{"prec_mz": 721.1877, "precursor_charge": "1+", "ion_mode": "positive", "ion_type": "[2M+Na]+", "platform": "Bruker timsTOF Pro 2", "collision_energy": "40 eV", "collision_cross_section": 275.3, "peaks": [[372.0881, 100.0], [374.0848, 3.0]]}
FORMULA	C17H19NO5S
RDBE	9
